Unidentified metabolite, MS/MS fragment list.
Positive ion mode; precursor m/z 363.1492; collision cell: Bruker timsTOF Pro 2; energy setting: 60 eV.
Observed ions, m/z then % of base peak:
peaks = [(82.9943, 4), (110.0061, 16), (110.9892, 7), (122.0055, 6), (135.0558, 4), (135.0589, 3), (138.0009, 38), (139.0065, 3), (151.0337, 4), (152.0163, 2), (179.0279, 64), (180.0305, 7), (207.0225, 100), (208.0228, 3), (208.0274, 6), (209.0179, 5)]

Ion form [M+H]+; neutral M computed as 363.1492 - 1.0073 = 362.1419.
Formula: C17H22N4O3S, +1.8 ppm, RDBE 9 (one of 92 candidates at 10 ppm).
Breaking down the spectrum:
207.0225 C9H7N2O2S+, loss of C8H16N2O
179.0279 C8H7N2OS+, loss of C9H16N2O2
151.0337 C7H7N2S+, loss of C10H16N2O3
135.0558 C7H7N2O+, loss of C10H16N2O2S
Record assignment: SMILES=Cc1c(C(=O)N2CCN(C(=O)C(C)C)CC2)sc2ncn(C)c(=O)c12; formula=C17H22N4O3S
